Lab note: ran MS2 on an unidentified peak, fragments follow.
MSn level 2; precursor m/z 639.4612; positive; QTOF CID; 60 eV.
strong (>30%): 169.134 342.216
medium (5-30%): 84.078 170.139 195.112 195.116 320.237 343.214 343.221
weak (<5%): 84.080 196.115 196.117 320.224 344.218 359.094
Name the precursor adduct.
[2M+H]+
Candidate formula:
C18H29N3O2
Predicted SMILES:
O=C(NCC1CC2CCC1C2)N1CCCC(N2CCCC2=O)C1
Compound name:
N-({bicyclo[2.2.1]heptan-2-yl}methyl)-3-(2-oxopyrrolidin-1-yl)piperidine-1-carboxamide
